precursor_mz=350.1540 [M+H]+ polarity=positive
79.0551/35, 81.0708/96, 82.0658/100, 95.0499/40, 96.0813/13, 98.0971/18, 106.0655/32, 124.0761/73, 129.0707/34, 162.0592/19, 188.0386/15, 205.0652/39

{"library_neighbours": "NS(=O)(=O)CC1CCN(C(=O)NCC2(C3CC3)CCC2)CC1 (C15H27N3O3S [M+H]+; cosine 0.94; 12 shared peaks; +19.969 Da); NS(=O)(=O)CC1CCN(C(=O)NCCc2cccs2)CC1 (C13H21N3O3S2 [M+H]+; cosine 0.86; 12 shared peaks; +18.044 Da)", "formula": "C17H23N3O3S", "smiles": "NS(=O)(=O)CC1CCN(C(=O)NC2C3Cc4ccccc4C32)CC1", "instrument": "Bruker timsTOF Pro 2", "collision_energy": "40 eV", "ccs": "184.5"}
